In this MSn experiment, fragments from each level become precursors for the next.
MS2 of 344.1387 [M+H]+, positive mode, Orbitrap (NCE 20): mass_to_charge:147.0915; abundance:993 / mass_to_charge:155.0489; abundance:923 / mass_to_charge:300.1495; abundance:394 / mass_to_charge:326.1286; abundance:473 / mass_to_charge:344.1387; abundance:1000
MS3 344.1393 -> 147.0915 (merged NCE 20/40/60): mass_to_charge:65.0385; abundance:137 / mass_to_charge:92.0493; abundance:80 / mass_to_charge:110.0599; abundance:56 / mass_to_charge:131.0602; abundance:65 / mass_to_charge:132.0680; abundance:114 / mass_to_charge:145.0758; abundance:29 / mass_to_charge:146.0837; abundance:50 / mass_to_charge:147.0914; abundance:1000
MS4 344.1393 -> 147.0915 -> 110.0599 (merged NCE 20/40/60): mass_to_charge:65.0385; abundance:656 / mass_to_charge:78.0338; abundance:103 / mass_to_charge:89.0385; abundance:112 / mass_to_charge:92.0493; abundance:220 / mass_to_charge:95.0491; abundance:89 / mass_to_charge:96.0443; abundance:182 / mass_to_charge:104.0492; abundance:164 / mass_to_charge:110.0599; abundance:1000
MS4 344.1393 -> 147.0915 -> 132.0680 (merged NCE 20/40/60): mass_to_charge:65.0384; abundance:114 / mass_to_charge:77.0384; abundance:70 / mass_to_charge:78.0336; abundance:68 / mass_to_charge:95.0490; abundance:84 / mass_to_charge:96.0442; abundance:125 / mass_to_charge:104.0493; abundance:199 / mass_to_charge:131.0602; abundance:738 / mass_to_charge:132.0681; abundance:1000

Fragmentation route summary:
C21H18N3O2+ -(C12H7NO2)-> C9H11N2+ -(CH3)-> C8H8N2+
{"formula": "C21H17N3O2", "smiles": "c12ccccc1cc(C(=O)Nc1c(C)nc3cccc(C)n3c1=O)cc2"}
